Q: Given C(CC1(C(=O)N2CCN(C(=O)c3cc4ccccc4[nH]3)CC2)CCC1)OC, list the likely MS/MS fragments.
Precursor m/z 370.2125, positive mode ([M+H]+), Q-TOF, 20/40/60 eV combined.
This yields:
+++ (over 30%): 79.0549 [C6H7+]; 81.0705 [C6H9+]; 113.0965 [C7H13O+]; 141.0914 [C8H13O2+]
++ (5 to 30%): 83.0862 [C6H11+]; 144.0447 [C9H6NO+]; 195.1497 [C11H19N2O+]; 338.1870 [C20H24N3O2+]
+ (up to 5%): 77.0391 [C6H5+]; 167.1183 [C9H15N2O+]; 213.1029 [C13H13N2O+]; 370.2137 [C21H28N3O3+]
